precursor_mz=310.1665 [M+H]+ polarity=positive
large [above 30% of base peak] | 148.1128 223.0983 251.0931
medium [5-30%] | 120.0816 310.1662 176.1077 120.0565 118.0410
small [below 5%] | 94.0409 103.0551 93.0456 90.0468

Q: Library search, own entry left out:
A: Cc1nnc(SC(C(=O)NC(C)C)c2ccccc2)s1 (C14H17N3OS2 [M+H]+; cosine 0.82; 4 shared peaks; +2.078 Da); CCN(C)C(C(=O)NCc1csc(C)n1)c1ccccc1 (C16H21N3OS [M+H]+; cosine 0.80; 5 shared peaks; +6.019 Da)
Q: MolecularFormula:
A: C17H19N5O
Q: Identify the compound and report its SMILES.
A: CCN(C)C(C(=O)Nc1ccnc2ccnn12)c1ccccc1
Q: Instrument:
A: Bruker timsTOF Pro 2
Q: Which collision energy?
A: 20/40/60 eV combined
Q: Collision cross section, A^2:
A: 174.8
